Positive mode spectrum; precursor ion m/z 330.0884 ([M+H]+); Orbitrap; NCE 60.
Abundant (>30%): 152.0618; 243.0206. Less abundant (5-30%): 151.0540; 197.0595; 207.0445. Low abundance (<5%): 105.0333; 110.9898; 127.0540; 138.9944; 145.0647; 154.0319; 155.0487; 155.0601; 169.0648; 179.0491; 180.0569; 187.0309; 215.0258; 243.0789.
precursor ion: C18H17ClNO3+
fragments: 243.0206 C14H8ClO2+; 152.0618 C12H8+; 151.0540 C12H7+
neutral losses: C4H9NO (morpholine) to 243.0206
formula: C18H16ClNO3
groups: amide; ketone; benzene ring; morpholine; aryl chloride
name: (4-chlorophenyl)[2-(4-morpholinylcarbonyl)phenyl]methanone
smiles: O=C(c1ccc(Cl)cc1)c1ccccc1C(=O)N1CCOCC1
